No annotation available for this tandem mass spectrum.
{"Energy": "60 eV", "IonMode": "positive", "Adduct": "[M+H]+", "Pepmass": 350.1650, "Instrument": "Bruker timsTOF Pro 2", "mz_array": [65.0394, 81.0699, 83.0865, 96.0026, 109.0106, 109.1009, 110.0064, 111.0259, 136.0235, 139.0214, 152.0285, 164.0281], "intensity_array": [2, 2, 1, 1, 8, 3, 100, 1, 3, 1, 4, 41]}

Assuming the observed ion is [M+H]+, M is 350.1650 - 1.0073 = 349.1577 Da.
Mass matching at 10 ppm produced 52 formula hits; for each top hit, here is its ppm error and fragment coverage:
C16H23N5O2S +1.4 ppm, 100%
C13H21F2N5O4 +4.5 ppm, 98%
C18H21F2N3O2 -7.0 ppm, 98%
C9H23F3N7O2P -7.4 ppm, 100%
Tie-break: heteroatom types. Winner C16H23N5O2S (+1.4 ppm, RDBE 8); runner-up C9H23F3N7O2P needs more element kinds.
Going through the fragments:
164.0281 C7H6N3S+, loss of C9H18N2O2
152.0285 C6H6N3S+, loss of C10H18N2O2
136.0235 C4H2N5O+, loss of C12H22OS
So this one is 1-(1-cyclohexyl-2-hydroxyethyl)-3-{[3-(thiophen-2-yl)-1H-1,2,4-triazol-5-yl]methyl}urea, C16H23N5O2S, with SMILES O=C(NCc1nc(-c2cccs2)n[nH]1)NC(CO)C1CCCCC1.
